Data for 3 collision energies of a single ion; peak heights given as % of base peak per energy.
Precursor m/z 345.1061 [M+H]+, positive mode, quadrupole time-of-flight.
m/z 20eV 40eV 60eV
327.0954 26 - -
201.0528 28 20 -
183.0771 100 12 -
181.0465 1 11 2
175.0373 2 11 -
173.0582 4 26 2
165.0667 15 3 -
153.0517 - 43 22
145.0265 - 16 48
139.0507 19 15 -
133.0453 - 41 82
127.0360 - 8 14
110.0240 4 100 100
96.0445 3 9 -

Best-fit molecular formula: C15H15F3N2O4. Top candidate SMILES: Cc1cc(C(=O)NCC(O)COc2ccc(C(F)(F)F)cc2)no1. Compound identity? N-{2-hydroxy-3-[4-(trifluoromethyl)phenoxy]propyl}-5-methyl-1,2-oxazole-3-carboxamide.
